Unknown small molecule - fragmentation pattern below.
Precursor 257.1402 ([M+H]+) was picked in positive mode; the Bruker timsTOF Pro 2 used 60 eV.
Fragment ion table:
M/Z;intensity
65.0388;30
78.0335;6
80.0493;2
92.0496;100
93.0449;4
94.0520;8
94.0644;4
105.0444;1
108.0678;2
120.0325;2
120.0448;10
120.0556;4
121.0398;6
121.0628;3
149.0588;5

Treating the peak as [M+H]+ leaves a neutral of 257.1402 - 1.0073 = 256.1329 Da.
We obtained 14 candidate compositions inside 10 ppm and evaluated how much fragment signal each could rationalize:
C14H16N4O +2.0 ppm, 100%
C11H17FN4O2 -2.5 ppm, 100%
C12H21N2O2P -4.5 ppm, 100%
Both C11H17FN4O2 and C14H16N4O rationalize the MS/MS pattern to the same extent, and the correct formula is C14H16N4O (+2.0 ppm, RDBE 9).
With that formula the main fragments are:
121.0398 C6H5N2O+, loss of C8H12N2
120.0448 C7H6NO+, loss of C7H11N3
94.0520 C5H6N2+, loss of C9H11N2O
92.0496 C6H6N+, loss of C8H11N3O
78.0335 C5H4N+, loss of C9H13N3O
Output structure Cc1ccc(C(=O)Nc2cccnc2N(C)C)cn1, formula C14H16N4O.
